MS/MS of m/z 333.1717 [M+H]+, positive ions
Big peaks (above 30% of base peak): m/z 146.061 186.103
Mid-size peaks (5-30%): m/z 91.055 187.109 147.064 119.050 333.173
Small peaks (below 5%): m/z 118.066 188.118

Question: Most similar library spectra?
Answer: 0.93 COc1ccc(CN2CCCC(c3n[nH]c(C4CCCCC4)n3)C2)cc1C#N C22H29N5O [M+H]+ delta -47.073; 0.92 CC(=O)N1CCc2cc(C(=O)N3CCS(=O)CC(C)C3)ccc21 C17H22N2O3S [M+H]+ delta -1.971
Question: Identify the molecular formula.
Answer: C20H20N4O
Question: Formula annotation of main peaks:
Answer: 186.103 C11H12N3+, 146.061 C9H8NO+, 119.050 C8H7O+, 91.055 C7H7+
Question: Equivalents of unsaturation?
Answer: 13
Question: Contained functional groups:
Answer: methoxy, nitrile, benzene ring, pyrazole
Question: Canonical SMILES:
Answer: COc1ccc(CNc2cc(-c3ccccc3C)nn2C)cc1C#N
Question: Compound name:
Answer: 2-methoxy-5-({[1-methyl-3-(2-methylphenyl)-1H-pyrazol-5-yl]amino}methyl)benzonitrile
Question: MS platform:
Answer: Bruker timsTOF Pro 2
Question: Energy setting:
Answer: 40 eV
Question: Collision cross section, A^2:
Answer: 190.9
